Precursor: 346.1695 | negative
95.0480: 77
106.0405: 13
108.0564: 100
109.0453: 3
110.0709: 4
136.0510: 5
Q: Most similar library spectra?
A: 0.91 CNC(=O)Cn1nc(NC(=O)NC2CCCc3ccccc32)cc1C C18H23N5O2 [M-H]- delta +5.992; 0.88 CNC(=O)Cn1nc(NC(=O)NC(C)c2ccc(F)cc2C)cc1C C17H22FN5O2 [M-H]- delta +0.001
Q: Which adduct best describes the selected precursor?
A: [M-H]-
Q: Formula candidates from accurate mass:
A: C17H22FN5O2 (+2.9 ppm), C15H30N3O2PS (-8.2 ppm), C10H27F2N7S2 (+8.7 ppm); 38 CHNOPSFCl formulas within 10 ppm
Q: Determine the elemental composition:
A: C17H22FN5O2
Q: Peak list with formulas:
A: 136.0510 C6H6N3O-, 110.0709 C5H8N3-, 108.0564 C5H6N3-, 106.0405 C5H4N3-
Q: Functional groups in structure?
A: amide, urea, benzene ring, pyrazole, aryl fluoride
Q: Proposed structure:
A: CNC(=O)Cn1nc(NC(=O)NC(C)c2ccc(C)c(F)c2)cc1C
Q: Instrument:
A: Bruker timsTOF Pro 2
Q: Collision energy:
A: 60 eV
Q: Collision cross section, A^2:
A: 200.7
